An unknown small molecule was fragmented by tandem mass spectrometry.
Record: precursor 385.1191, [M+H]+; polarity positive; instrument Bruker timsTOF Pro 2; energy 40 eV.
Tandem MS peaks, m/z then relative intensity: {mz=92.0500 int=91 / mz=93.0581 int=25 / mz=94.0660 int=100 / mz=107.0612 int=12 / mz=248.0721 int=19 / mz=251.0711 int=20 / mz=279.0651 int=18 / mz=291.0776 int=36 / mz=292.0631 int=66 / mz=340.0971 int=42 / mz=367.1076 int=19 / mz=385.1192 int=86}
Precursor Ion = C23H17N2O4+
Fragments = 292.0631 C17H10NO4+, 94.0660 C6H8N+, 92.0500 C6H6N+
Formula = C23H16N2O4
Groups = lactam; phenol; benzene ring; pyridine
Smiles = Oc1ccc(C2c3c(oc4ccccc4c3=O)C(=O)N2Cc2cccnc2)cc1
